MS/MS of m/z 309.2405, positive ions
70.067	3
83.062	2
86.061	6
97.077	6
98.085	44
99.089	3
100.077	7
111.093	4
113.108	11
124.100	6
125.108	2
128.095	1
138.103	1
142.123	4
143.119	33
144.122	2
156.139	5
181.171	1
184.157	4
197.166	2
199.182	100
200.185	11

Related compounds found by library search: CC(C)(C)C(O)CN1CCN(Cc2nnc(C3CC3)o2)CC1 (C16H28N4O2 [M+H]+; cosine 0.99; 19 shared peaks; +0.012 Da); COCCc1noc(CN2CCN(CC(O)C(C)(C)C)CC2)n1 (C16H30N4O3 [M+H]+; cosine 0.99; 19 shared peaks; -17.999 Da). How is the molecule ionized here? [M+H]+. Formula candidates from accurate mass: C15H28N6O (+2.5 ppm), C14H33ClN4O (-3.5 ppm), C17H34F2S (-5.5 ppm), C12H32N6OS (-8.5 ppm); 11 CHNOPSFCl formulas within 10 ppm. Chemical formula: C15H28N6O. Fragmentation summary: 199.182 C11H23N2O+; 143.119 C7H15N2O+; 124.100 C7H12N2+; 113.108 C6H13N2+; 100.077 C5H10NO+; 98.085 C5H10N2+; 97.077 C5H9N2+; 86.061 C4H8NO+. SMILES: C1CC1n1nnnc1CN1CCN(CC(O)C(C)(C)C)CC1. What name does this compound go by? 1-{4-[(1-cyclopropyl-1H-1,2,3,4-tetrazol-5-yl)methyl]piperazin-1-yl}-3,3-dimethylbutan-2-ol. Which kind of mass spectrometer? Bruker timsTOF Pro 2. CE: 40 eV. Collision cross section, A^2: 177.0.
